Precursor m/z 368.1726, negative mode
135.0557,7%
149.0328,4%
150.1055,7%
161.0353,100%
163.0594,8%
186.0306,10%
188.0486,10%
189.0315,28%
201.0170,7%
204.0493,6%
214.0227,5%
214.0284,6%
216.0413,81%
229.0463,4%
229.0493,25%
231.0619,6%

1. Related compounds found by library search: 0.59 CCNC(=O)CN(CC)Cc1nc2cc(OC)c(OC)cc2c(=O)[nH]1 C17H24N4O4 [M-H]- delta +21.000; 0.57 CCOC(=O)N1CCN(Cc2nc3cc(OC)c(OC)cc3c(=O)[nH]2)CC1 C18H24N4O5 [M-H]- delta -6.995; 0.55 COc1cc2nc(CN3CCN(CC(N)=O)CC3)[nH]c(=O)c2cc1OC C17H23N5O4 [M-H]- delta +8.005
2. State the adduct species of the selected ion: [M-H]-
3. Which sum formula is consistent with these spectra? C19H23N5O3
4. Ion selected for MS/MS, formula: C19H22N5O3-
5. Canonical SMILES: COc1cc2nc(CN3CCC(c4ncc[nH]4)CC3)[nH]c(=O)c2cc1OC
6. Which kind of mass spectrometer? Bruker timsTOF Pro 2
7. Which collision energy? 60 eV
8. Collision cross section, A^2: 191.7
